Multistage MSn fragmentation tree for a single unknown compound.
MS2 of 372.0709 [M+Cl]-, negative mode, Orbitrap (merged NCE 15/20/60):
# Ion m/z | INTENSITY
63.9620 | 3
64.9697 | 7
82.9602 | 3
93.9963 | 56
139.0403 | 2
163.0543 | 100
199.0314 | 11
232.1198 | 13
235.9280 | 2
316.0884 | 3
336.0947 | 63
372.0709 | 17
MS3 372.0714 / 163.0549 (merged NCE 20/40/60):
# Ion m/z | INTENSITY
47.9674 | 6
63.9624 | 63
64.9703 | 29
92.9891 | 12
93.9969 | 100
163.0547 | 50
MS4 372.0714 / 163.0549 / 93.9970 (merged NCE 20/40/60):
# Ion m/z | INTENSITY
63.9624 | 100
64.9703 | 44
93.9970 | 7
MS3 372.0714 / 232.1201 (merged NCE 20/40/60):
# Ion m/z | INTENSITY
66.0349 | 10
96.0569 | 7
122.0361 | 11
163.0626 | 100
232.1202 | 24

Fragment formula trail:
C11H17ClF2N5O3S-, minus C6H6ClF2N3O gives C5H11N2O2S-, minus C4H7N gives CH4NO2S-
FORMULA	C11H17F2N5O3S
SMILES	C(F)(F)c1c(NC(=O)N2CCC(S(=O)(=O)NC)C2)cnn1C
